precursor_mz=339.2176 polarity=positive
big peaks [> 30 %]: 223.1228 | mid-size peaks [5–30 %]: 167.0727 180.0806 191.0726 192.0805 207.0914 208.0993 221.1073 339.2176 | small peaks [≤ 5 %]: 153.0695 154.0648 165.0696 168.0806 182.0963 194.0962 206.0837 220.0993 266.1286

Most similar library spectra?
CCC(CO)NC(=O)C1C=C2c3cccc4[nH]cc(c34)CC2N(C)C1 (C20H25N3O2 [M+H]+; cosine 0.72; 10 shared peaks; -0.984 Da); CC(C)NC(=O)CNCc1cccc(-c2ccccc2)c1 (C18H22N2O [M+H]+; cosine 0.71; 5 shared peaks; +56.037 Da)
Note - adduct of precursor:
[M+H]+
Possible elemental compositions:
C20H34S2 (+0.4 ppm), C16H31FO6 (-0.4 ppm), C20H26N4O (-1.0 ppm), C12H28ClFN8 (-1.8 ppm), C17H27FN4O2 (-4.4 ppm); 12 CHNOPSFCl formulas within 5 ppm
Which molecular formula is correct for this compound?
C20H26N4O
Major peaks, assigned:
223.1228 C15H15N2+; 221.1073 C15H13N2+; 192.0805 C14H10N+
What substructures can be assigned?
tertiary amine; urea; benzene ring; indole
Molecule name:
Lisuride
Canonical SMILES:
CCN(CC)C(=O)NC1C=C2c3cccc4[nH]cc(c34)CC2N(C)C1
Instrument:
Orbitrap ID-X
Collision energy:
merged NCE 20/30/60
